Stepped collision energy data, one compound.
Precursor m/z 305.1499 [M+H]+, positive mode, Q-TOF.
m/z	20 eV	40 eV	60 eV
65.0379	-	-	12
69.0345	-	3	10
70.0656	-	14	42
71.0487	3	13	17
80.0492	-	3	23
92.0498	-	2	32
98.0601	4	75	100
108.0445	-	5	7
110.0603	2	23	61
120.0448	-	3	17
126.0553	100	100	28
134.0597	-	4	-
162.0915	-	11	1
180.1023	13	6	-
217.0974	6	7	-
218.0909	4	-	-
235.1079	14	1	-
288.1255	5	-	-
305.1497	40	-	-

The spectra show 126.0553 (C6H8NO2+) as the strongest signal at low energy, with 98.0601 (C5H8NO+) taking its place at high energy.
1. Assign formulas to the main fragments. 235.1079 C12H15N2O3+, 180.1023 C10H14NO2+, 162.0915 C10H12NO+, 126.0553 C6H8NO2+, 120.0448 C7H6NO+, 110.0603 C6H8NO+, 98.0601 C5H8NO+, 92.0498 C6H6N+
2. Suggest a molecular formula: C16H20N2O4
3. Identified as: 2-oxo-N-[2-(oxolan-3-yloxy)phenyl]piperidine-4-carboxamide
4. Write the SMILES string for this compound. O=C(Nc1ccccc1OC1CCOC1)C1CCNC(=O)C1
